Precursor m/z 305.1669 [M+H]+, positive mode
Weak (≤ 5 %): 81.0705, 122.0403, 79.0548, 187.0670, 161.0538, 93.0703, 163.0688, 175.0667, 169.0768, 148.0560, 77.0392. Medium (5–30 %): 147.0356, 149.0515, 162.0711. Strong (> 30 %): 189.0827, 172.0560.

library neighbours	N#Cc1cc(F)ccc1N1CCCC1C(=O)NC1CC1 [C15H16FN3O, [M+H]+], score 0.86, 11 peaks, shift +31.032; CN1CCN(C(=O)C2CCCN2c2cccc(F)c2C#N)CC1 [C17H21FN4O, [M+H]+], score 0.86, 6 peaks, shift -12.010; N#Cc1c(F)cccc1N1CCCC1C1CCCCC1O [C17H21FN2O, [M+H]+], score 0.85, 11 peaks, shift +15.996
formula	C17H21FN2O2
precursor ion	C17H22FN2O2+
smiles	CC1(O)CCOCC1C1CCCN1c1cccc(F)c1C#N
instrument	Bruker timsTOF Pro 2
collision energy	40 eV
ccs	166.9
